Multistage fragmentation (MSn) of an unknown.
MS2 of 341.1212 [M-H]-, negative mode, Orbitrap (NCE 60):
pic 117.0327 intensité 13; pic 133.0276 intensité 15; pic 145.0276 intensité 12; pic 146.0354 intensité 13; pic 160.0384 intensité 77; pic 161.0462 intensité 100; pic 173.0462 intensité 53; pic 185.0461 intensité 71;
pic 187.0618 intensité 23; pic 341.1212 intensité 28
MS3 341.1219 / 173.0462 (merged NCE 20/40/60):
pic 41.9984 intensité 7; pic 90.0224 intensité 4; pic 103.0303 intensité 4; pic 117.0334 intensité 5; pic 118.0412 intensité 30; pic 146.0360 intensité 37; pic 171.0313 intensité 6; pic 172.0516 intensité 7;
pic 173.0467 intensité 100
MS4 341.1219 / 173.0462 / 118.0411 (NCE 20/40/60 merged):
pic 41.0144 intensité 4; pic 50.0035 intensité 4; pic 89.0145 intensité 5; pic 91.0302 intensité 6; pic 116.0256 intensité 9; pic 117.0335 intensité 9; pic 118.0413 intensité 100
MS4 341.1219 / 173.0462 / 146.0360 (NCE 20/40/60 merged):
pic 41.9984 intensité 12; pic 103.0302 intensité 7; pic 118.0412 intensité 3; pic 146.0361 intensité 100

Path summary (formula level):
C18H15F2N4O-, minus C10H10F2 gives C8H5N4O-, minus C2HNO gives C6H4N3-
C18H15F2N4O-, minus C10H10F2 gives C8H5N4O-, minus CHN gives C7H4N3O-
1. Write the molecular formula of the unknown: C18H16F2N4O
2. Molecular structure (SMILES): O=c1[nH]cnc2c(N3CCC(c4ccc(F)c(F)c4)CC3)nccc12
